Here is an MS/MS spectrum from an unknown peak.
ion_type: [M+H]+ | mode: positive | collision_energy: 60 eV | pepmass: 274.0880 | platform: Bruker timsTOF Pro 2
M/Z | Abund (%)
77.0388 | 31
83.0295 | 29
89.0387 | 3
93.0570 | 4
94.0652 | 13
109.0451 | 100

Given [M+H]+, one obtains M = 274.0880 - 1.0073 = 273.0807 Da.
Elemental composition C15H12FNO3 (+2.2 ppm, RDBE 10), picked from 33 formulas within 10 ppm.
Product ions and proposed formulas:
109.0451 C7H6F+, loss of C8H7NO3; fluorobenzyl
94.0652 C6H8N+, loss of C9H5FO3
93.0570 C6H7N+, loss of C9H6FO3
89.0387 C7H5+, loss of C8H8FNO3
77.0388 C6H5+, loss of C9H8FNO3; phenyl
Explained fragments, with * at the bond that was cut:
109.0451 *Cc1ccccc1F
94.0652 *Nc1ccc(*)cc1
93.0570 *Nc1ccc(*)cc1
89.0387 *Cc1ccccc1*
It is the C15H12FNO3 compound drawn as O=C(Cc1ccccc1F)Nc1ccc(C(=O)O)cc1.
